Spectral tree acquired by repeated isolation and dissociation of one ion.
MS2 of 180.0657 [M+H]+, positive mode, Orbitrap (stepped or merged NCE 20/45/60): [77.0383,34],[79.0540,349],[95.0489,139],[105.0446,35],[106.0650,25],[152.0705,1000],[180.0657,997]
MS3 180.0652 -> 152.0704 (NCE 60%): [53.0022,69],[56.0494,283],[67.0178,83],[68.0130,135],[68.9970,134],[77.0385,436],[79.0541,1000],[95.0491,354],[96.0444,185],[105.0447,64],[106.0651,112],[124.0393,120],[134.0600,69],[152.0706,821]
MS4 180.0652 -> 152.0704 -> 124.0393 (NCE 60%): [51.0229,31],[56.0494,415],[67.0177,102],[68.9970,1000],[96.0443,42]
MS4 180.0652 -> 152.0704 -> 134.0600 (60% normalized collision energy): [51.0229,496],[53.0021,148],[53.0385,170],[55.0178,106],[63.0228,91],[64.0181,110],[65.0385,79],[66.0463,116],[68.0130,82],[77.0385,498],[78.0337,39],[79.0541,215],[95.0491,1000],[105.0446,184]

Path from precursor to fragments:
C9H10NO3+ -(CO)-> C8H10NO2+ -(C2H4)-> C6H6NO2+
C9H10NO3+ -(CO)-> C8H10NO2+ -(H2O)-> C8H8NO+
Question: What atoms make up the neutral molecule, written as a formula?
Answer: C9H9NO3
Question: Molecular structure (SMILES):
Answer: O=C(O)c1cc2c(cn1)OCCC2
